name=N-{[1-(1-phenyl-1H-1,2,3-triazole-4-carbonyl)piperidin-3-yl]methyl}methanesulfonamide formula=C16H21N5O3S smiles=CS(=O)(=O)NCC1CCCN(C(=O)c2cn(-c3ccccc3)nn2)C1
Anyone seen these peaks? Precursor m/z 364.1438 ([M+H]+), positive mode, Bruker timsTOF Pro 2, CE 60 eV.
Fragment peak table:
146.061 100
144.045 19
130.066 11
128.051 16
118.066 14
117.058 22
116.050 23
106.066 11 C7H8N+
104.050 22 C7H6N+
96.081 24 C6H10N+
93.058 9 C6H7N+
91.055 24
89.039 8
84.081 7 C5H10N+
82.066 9 C5H8N+
77.039 38 C6H5+
CCS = 180.5
